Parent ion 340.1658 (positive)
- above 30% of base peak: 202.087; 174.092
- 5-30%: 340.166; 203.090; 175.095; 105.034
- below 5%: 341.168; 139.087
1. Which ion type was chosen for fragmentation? [M+H]+
2. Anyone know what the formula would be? C19H21N3O3
3. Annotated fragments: 202.087 C12H12NO2+, 174.092 C11H12NO+, 139.087 C7H11N2O+, 105.034 C7H5O+
4. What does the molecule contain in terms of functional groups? amide, methoxy, benzene ring, pyridine, pyrrolidine
5. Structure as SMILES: COc1ccnc(N(C)C(=O)C2CCCN2C(=O)c2ccccc2)c1
6. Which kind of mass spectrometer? Bruker timsTOF Pro 2
7. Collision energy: 20 eV
8. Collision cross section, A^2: 181.8
